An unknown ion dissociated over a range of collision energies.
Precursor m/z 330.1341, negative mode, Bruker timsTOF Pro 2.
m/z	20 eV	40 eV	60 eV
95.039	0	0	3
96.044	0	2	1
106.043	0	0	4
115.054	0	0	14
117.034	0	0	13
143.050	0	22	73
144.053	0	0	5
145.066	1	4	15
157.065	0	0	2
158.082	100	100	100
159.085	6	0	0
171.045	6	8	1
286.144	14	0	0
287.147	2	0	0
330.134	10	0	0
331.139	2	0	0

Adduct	[M-H]-
Fragments	286.144 C17H20NO3-; 158.082 C7H12NO3-; 145.066 C10H9O-; 143.050 C10H7O-; 117.034 C8H5O-; 115.054 C9H7-
Formula	C18H21NO5
Smiles	CC(C(=O)N(CC(=O)O)C1CCOCC1)c1cc2ccccc2o1
Name	2-[2-(1-benzofuran-2-yl)-N-(oxan-4-yl)propanamido]acetic acid
